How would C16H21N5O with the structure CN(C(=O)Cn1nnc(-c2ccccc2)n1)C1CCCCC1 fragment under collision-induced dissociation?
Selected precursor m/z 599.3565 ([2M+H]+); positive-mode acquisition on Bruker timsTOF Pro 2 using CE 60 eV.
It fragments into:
+++ (> 30 %): 112.1131 [C7H14N+], 126.1282 [C8H16N+], 154.1229 [C9H16NO+], 169.1338
++ (5–30 %): 81.0692 [C6H9+], 83.0864 [C6H11+], 119.0594, 133.0759, 162.1022, 190.0988, 300.1798
CCS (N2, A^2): 249.2
